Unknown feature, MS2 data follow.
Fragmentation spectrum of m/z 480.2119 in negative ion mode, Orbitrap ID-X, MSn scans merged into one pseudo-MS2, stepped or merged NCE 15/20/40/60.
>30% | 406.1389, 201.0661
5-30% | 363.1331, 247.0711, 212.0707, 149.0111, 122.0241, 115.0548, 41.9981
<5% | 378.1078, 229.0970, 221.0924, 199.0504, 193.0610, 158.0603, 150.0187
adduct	[M-H]-
formula	C26H31N3O6
smiles	CC(NC(=O)C1Cc2ccccc2CN1C(=O)OC(C)(C)C)C(=O)Nc1ccc2c(c1)OCCO2
